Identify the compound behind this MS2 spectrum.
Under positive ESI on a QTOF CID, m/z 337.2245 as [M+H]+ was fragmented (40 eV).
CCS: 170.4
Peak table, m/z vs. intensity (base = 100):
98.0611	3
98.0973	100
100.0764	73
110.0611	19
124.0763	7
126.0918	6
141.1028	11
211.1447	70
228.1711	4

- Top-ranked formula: C17H28N4O3
- Putative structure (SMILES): Cc1noc(C)c1CNC(=O)N1CCC(CN2CCOCC2)CC1
